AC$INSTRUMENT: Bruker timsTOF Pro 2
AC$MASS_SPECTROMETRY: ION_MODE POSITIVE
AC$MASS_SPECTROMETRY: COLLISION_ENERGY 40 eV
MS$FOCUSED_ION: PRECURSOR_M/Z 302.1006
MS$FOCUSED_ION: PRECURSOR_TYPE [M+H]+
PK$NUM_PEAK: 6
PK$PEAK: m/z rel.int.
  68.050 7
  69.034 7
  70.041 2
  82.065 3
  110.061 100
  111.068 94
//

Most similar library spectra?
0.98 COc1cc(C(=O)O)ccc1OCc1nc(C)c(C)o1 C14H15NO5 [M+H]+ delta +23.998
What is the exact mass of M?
301.0926
What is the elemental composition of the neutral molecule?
C14H14F3NO3
Composition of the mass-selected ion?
C14H15F3NO3+
Give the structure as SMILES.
Cc1nc(COc2ccc(OCC(F)(F)F)cc2)oc1C
